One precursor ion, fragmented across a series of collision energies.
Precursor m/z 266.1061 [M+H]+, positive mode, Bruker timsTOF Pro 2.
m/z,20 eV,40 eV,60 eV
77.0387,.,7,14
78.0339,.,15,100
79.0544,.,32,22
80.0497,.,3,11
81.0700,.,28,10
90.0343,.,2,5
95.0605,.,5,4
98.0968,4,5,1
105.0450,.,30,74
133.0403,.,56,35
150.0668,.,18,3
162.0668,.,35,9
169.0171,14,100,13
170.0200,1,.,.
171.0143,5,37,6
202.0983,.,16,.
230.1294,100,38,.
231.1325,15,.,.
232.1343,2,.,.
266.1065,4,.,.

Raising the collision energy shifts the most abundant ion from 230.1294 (C13H16N3O+) to 78.0339 (C5H4N+).
{"fragments": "230.1294 C13H16N3O+, 202.0983 C11H12N3O+, 169.0171 C7H6ClN2O+, 162.0668 C8H8N3O+, 150.0668 C7H8N3O+, 133.0403 C7H5N2O+, 105.0450 C6H5N2+, 81.0700 C6H9+", "formula": "C13H16ClN3O", "smiles": "Cc1c(Cl)cncc1NC(=O)N1CCCC2CC21"}
